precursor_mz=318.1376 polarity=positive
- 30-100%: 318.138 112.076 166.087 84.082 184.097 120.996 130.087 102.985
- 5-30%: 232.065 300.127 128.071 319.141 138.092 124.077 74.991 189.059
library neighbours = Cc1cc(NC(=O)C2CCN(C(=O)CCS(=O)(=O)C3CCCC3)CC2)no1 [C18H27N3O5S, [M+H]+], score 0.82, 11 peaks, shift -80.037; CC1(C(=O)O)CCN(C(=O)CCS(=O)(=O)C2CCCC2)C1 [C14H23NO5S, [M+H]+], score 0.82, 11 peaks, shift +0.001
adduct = [M+H]+
neutral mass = 317.1297
formula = C14H23NO5S
smiles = O=C(O)C1CCCN(C(=O)CCS(=O)(=O)C2CCCC2)C1
instrument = Bruker timsTOF Pro 2
collision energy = 20/40/60 eV combined
ccs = 171.2
